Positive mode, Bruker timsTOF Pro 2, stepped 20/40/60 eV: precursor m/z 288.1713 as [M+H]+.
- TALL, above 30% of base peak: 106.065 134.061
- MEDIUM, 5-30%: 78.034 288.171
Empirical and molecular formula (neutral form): C16H21N3O2. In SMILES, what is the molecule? O=C1CN(C(=O)CCc2ccccn2)C2CCCCC2N1.
